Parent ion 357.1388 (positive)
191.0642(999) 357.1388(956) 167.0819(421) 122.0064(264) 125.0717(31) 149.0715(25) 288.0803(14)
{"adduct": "[M+H]+", "formula": "C18H20N4O2S", "smiles": "CC(=O)NCc1cc(OC2CCN(Cc3cc(C#N)cs3)C2)ccn1", "instrument": "Bruker timsTOF Pro 2", "collision_energy": "20 eV", "ccs": "176.6"}
